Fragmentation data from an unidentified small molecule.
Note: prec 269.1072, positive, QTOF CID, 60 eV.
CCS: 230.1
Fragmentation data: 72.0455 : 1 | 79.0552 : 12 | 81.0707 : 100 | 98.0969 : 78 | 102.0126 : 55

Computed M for [M+H]+: 269.1072 - 1.0073 = 268.0999
Accurate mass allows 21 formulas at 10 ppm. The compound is C11H16N4O2S (+2.0 ppm, 6 rings plus double bonds).
Subformula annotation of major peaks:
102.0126 C2H4N3S+, loss of C9H13NO2
98.0969 C6H12N+, loss of C5H5N3O2S
81.0707 C6H9+, loss of C5H8N4O2S
79.0552 C6H7+, loss of C5H10N4O2S
Fragment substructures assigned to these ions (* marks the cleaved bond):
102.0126 *Nc1nncs1
98.0969 *NC(*)C1CCCC1
81.0707 *C(*)C1CCCC1
79.0552 *C(*)C1CCCC1
These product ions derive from CC(=O)NC(C(=O)Nc1nncs1)C1CCCC1, molecular formula C11H16N4O2S.
